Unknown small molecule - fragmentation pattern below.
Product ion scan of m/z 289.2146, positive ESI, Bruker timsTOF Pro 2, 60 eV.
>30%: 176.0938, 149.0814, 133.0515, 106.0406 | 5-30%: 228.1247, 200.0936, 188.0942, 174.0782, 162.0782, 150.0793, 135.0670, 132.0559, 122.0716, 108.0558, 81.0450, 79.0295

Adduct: [M+H]+
Formula: C15H24N6
Smiles: N1(c2ncnc3c2ncn3C)CCN(C)C(C(C)(C)C)C1
